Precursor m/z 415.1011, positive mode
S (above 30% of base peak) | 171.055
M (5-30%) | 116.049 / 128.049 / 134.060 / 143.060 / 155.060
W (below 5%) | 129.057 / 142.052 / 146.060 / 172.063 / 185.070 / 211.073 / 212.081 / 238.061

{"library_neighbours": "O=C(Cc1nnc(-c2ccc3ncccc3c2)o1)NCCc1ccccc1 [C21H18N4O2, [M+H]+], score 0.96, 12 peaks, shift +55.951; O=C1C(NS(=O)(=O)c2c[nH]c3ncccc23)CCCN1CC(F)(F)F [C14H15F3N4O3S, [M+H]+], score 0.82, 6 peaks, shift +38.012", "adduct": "[M+H]+", "neutral_mass": "414.0940", "formula": "C20H13F3N4O3", "precursor_ion": "C20H14F3N4O3+", "fragments": "238.061 C13H8N3O2+, 134.060 C8H8NO+, 128.049 C9H6N+, 116.049 C8H6N+", "groups": "amide; benzene ring; pyridine; trifluoromethyl", "smiles": "O=C(Cc1nnc(-c2ccc3ncccc3c2)o1)Nc1ccc(OC(F)(F)F)cc1", "instrument": "Orbitrap ID-X", "collision_energy": "NCE 60"}
